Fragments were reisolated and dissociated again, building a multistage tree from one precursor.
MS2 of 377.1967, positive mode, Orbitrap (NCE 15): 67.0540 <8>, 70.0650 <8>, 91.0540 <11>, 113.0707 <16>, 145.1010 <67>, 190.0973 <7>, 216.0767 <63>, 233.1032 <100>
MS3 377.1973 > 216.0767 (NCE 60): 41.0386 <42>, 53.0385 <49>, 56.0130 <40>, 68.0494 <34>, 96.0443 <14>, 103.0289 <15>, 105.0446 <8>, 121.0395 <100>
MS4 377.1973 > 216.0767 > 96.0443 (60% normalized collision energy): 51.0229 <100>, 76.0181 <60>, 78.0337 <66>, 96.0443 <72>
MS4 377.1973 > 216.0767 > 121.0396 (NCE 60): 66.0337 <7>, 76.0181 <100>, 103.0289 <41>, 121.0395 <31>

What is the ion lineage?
C22H25N4O2+ -(C11H15N)-> C11H10N3O2+ -(C6H4N2O)-> C5H6NO+
C22H25N4O2+ -(C11H15N)-> C11H10N3O2+ -(C5H5NO)-> C6H5N2O+
Question: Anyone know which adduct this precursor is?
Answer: [M+H]+
Question: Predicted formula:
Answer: C22H24N4O2
Question: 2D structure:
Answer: N#Cc1ccc(OC2CCN(C(=O)NC(c3ccccc3)C3CCC3)C2)nc1
Question: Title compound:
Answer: 3-[(5-cyanopyridin-2-yl)oxy]-N-[cyclobutyl(phenyl)methyl]pyrrolidine-1-carboxamide
